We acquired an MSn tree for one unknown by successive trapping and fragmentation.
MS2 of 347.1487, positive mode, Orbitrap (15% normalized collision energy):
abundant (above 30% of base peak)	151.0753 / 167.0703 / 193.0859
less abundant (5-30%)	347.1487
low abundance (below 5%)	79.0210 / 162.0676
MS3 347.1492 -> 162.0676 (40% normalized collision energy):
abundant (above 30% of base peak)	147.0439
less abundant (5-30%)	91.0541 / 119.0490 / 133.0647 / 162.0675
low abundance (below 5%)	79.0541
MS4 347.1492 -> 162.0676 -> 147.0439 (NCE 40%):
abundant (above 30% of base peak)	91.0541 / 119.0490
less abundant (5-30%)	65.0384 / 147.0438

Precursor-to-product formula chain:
C19H23O6+ -(C9H13O4)-> C10H10O2+ -(CH3)-> C9H7O2+
1. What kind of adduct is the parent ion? [M+H]+
2. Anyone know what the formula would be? C19H22O6
3. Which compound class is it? Flavonoids / Flavans
4. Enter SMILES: COc1cc(OC)c2c(c1)OC(c1ccc(OC)c(OC)c1)C(O)C2
5. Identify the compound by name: Catechin tetramethylether
